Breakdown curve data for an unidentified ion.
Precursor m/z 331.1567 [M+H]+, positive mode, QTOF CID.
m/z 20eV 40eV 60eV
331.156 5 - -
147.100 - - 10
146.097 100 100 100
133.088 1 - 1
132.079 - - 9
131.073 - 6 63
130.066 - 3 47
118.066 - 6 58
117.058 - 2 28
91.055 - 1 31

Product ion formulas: 146.097 C10H12N+, 131.073 C9H9N+, 130.066 C9H8N+, 118.066 C8H8N+, 117.058 C8H7N+, 91.055 C7H7+. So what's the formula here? C20H18N4O. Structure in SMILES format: c1(=O)c2ccccc2nc(CN2CCCc3ccccc32)n1CC#N.
